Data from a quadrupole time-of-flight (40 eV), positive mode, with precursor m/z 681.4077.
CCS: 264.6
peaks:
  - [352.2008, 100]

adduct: [2M+Na]+
formula: C19H27N3O2
